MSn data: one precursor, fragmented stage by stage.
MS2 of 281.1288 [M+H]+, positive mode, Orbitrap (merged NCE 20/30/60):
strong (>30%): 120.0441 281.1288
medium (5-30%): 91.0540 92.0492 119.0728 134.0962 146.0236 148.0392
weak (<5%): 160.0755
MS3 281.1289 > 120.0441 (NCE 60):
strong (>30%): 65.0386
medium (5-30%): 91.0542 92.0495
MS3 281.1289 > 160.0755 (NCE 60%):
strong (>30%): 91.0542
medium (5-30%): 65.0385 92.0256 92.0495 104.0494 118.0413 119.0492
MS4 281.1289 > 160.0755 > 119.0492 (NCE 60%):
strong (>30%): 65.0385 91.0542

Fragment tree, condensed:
C17H17N2O2+ -(C10H11NO)-> C7H6NO+
C17H17N2O2+ -(C7H7NO)-> C10H10NO+ -(C2H3N)-> C8H7O+
- What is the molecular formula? C17H16N2O2
- Deduced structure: CN1C(=O)c2ccccc2NC(=O)C1Cc1ccccc1
- Common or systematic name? cyclopeptine
